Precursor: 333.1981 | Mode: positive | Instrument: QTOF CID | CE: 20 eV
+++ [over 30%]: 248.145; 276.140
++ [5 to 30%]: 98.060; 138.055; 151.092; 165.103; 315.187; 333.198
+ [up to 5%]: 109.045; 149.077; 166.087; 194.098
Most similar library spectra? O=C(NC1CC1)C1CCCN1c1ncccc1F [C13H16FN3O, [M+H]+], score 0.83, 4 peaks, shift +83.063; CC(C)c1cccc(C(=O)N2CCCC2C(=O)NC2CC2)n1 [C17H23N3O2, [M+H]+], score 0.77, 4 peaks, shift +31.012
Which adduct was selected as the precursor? [M+H]+
Identify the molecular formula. C19H25FN2O2
Calculated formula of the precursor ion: C19H26FN2O2+
Structural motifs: amide, benzene ring, aryl fluoride
Q: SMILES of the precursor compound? CC(CCc1cccc(F)c1)NC(=O)C1(C(=O)NC2CC2)CCC1
